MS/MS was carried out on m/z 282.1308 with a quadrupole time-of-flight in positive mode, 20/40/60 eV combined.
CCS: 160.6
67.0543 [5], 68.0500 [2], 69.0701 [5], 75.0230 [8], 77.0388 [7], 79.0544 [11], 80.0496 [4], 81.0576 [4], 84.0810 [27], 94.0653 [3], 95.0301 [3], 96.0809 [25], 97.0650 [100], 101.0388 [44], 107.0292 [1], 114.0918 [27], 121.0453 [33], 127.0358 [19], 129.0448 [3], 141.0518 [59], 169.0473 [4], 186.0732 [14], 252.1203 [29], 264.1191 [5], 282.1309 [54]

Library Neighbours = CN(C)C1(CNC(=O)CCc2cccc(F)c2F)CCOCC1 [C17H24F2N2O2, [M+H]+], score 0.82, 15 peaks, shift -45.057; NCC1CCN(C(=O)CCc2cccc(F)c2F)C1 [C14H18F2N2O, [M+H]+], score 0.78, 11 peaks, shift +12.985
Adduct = [M+H-H2O]+
Formula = C15H19F2NO3
Fragments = 252.1203 C14H16F2NO+, 141.0518 C8H7F2+, 121.0453 C8H6F+, 114.0918 C6H12NO+, 101.0388 C8H5+, 97.0650 C6H9O+, 96.0809 C6H10N+, 84.0810 C5H10N+
Groups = amide, alcohol, benzene ring, aryl fluoride
Smiles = O=C(CCc1cc(F)ccc1F)NCC1(O)CCOCC1
